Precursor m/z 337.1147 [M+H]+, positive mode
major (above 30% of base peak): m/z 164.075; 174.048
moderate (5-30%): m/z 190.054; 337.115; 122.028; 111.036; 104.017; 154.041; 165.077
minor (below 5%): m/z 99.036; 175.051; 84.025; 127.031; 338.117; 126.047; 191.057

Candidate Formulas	C12H18F2N4O3S (+2.0 ppm), C16H21N2O2PS (+3.8 ppm), C19H19ClF2O (-5.4 ppm), C12H15F3N4O4 (+8.6 ppm); 83 CHNOPSFCl formulas within 10 ppm
Formula	C12H18F2N4O3S
Smiles	CC1CCN(C(=O)Nc2cnn(CC(F)F)c2)CCS1(=O)=O
Instrument	Bruker timsTOF Pro 2
Collision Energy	stepped 20/40/60 eV
Ccs	177.9
